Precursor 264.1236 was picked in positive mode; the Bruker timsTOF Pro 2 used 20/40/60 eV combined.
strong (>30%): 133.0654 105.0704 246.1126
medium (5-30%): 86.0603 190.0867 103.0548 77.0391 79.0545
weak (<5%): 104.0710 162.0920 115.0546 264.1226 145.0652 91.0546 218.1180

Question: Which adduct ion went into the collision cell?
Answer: [M+H]+
Question: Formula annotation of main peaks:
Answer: 246.1126 C14H16NO3+; 133.0654 C9H9O+; 105.0704 C8H9+
Question: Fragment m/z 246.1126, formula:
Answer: C14H16NO3+
Question: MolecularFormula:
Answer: C14H17NO4
Question: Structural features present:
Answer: carboxylic acid, amide, benzene ring
Question: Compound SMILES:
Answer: N(CC(C)C(=O)O)C(=O)C1CCOc2ccccc21
